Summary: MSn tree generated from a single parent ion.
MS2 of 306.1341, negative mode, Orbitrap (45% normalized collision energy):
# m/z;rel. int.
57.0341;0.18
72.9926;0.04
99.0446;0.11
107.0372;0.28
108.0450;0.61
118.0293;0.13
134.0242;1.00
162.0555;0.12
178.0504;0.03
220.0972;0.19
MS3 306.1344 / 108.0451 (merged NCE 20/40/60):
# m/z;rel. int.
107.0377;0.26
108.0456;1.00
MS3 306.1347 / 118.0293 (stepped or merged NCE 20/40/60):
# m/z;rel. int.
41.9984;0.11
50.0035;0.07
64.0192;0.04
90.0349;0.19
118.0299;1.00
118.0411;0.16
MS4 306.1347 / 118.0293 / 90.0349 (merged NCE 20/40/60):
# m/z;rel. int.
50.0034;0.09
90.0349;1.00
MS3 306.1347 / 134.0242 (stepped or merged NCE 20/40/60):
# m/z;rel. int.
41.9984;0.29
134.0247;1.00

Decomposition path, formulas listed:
C16H20NO5-, minus C10H14O4 gives C6H6NO-
C16H20NO5-, minus C9H16O4 gives C7H4NO-, minus CO gives C6H4N-
C16H20NO5-, minus C9H16O3 gives C7H4NO2-
Q: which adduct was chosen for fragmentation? [M-H]-. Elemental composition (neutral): C16H21NO5. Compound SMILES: CCCOc1ccccc1NC(=O)C1CC(C)C(C(=O)O)O1.
